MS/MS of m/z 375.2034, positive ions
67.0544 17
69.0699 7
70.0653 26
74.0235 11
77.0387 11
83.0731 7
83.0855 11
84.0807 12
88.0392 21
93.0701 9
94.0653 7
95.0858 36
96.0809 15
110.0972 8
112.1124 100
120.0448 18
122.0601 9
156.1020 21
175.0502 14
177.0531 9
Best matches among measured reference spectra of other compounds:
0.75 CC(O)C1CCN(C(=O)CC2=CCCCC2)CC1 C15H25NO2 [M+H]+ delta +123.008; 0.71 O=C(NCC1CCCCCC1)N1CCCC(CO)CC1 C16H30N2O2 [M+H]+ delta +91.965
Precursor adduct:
[M+H]+
Calc. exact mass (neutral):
374.1954
Which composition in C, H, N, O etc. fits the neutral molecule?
C19H26N4O4
Which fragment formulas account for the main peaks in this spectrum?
112.1124 C7H14N+, 95.0858 C7H11+, 70.0653 C4H8N+
Suggested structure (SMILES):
COc1ccccc1-c1noc(C(C)NC(=O)N2CCC(C(C)O)CC2)n1
Instrument:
Bruker timsTOF Pro 2
Collision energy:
60 eV
CCS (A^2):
192.4
